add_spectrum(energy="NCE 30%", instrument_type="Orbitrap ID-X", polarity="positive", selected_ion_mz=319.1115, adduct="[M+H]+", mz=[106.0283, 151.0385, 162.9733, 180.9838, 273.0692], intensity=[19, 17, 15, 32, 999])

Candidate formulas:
C9H18N8OS2 (-0.9 ppm), C16H18N2O3S (+1.3 ppm), C17H11FN6 (+4.1 ppm); 34 CHNOPSFCl formulas within 5 ppm
Best-fit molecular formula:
C16H18N2O3S
Please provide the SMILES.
CCOC(=O)c1c(NC(=O)c2cccnc2)sc(C)c1CC
Compound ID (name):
GNF-Pf-1575
